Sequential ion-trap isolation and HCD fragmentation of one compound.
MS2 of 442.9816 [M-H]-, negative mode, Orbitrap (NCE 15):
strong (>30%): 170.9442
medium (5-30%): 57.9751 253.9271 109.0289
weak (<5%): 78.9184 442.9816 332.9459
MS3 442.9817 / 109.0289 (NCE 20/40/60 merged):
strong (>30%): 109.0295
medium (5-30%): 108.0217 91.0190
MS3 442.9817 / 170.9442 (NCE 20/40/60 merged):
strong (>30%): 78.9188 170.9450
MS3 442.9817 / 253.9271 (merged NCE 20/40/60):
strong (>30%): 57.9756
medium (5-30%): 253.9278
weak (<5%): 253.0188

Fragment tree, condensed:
C18H12BrN4O3S-, minus C12H7BrN4OS gives C6H5O2-
C18H12BrN4O3S-, minus C12H8N4O2S gives C6H4BrO-
FORMULA: C18H13BrN4O3S
SMILES: Brc1ccc(OCc2nnc3sc(C4COc5ccccc5O4)nn23)cc1
NAME: 4-bromophenyl [6-(2,3-dihydro-1,4-benzodioxin-2-yl)[1,2,4]triazolo[3,4-b][1,3,4]thiadiazol-3-yl]methyl ether
